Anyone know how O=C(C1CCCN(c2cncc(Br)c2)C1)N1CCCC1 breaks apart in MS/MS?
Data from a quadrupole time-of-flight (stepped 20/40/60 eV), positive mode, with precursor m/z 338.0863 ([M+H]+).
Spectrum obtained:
m/z (Th): 72.081,155.945,159.092,160.100,198.987,210.987,239.018,338.087
Abund: 152,91,94,84,125,122,676,999
